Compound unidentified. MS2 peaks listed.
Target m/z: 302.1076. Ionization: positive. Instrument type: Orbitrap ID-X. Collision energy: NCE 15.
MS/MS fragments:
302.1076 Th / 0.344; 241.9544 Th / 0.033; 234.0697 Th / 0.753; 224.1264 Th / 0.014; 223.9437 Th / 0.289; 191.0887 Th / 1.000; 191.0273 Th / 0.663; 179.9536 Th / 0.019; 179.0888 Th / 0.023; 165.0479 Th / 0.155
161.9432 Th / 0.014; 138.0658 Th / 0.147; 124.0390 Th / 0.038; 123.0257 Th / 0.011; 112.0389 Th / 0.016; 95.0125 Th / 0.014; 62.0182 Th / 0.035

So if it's [M+H]+, the molecule itself is 302.1076 - 1.0073 = 301.1003 Da.
Candidates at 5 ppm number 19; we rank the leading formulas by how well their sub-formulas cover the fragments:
C11H16FN5O2S -1.8 ppm, 89%
C12H20N3O2PS -3.5 ppm, 89%
C14H15N5OS +2.0 ppm, 86%
C13H17ClFN3O2 +3.3 ppm, 55%
Parsimony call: C14H15N5OS (+2.0 ppm, RDBE 10) beats C11H16FN5O2S, which covers the fragments equally but needs more heteroatom kinds.
So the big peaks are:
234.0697 C11H12N3OS+, loss of C3H4N2
191.0273 C9H7N2OS+, loss of C5H9N3
165.0479 C8H9N2S+, loss of C6H7N3O
138.0658 C6H8N3O+, loss of C8H8N2S
Fragmentation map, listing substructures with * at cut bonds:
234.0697 *CCNC(=O)c1sc(-n2cccc2)nc1C
191.0273 *C(=O)c1sc(-n2cccc2)nc1C
165.0479 *c1sc(-n2cccc2)nc1C
138.0658 *C(=O)NCCn1cccn1
Answer: C14H15N5OS, Cc1nc(-n2cccc2)sc1C(=O)NCCn1cccn1
